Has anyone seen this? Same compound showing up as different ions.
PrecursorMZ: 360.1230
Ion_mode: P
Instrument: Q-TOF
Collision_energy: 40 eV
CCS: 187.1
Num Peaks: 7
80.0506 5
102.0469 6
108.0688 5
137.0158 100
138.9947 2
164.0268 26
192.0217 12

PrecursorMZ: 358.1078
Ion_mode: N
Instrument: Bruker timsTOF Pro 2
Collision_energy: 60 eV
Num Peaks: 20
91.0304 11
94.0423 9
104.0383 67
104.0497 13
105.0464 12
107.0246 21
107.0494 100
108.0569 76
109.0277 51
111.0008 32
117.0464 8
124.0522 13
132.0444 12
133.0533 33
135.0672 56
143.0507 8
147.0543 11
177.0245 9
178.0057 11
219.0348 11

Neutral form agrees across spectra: 359.1157 from 360.1230 as [M+H]+; 359.1151 from 358.1078 as [M-H]-.
formula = C17H18ClN5O2
fragments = from the [M-H]- precursor, 135.0672 C6H7N4-, 111.0008 C6H4Cl-, 108.0569 C5H6N3-, 107.0246 C5H3N2O-, 104.0383 C6H4N2-
smiles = COC1CN(Cc2coc(-c3ccc(Cl)cc3)n2)CC1c1c[nH]nn1
